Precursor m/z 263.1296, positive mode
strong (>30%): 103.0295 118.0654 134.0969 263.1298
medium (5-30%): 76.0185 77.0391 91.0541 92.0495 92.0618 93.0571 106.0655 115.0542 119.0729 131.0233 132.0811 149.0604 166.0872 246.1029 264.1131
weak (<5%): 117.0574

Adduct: [M+H-H2O]+
Neutral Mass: 280.1324
Formula: C16H16N4O
Smiles: CC(CNc1ccccc1)NC(=O)c1ccc(C#N)cn1
Name: 5-cyano-N-[1-(phenylamino)propan-2-yl]pyridine-2-carboxamide
Instrument: Bruker timsTOF Pro 2
Collision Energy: stepped 20/40/60 eV
Ccs: 161.1
